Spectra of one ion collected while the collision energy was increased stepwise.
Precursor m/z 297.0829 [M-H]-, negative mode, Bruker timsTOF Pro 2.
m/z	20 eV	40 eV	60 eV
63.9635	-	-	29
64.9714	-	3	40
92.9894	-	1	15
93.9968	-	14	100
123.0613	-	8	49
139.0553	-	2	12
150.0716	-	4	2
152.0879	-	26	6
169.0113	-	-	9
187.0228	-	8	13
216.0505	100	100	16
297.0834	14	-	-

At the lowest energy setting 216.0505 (C9H11FNO2S-) is the base peak; at the highest, 93.9968 (CH4NO2S-) is.
Question: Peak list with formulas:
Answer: 216.0505 C9H11FNO2S-; 123.0613 C8H8F-; 93.9968 CH4NO2S-; 92.9894 CH3NO2S-; 64.9714 HO2S-; 63.9635 O2S-
Question: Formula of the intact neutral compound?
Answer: C12H15FN4O2S
Question: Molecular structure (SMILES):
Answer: Cc1cc(S(=O)(=O)N(C)Cc2nnc[nH]2)cc(C)c1F
Question: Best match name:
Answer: 4-fluoro-N,3,5-trimethyl-N-[(4H-1,2,4-triazol-3-yl)methyl]benzene-1-sulfonamide
